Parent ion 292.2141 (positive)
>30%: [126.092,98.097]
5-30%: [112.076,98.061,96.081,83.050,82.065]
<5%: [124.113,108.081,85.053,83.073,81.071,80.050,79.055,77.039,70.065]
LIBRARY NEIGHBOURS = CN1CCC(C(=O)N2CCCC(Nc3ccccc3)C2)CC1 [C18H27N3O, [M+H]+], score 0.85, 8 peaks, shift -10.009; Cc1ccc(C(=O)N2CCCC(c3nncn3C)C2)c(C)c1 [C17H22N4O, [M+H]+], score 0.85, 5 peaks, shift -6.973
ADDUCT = [M+H]+
CANDIDATE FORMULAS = C15H25N5O (+3.1 ppm), C14H30ClN3O (-3.1 ppm), C15H33NS2 (+4.7 ppm); 7 CHNOPSFCl formulas within 10 ppm
FORMULA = C15H25N5O
GROUPS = amide, secondary amine, piperidine
NAME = (2R,3R)-2-cyclopropyl-N-[2-(3-ethyl-4H-1,2,4-triazol-4-yl)ethyl]piperidine-3-carboxamide
SMILES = C(C)c1nncn1CCNC(=O)C1CCCNC1C1CC1
INSTRUMENT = Bruker timsTOF Pro 2
COLLISION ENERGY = 60 eV
CCS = 170.2
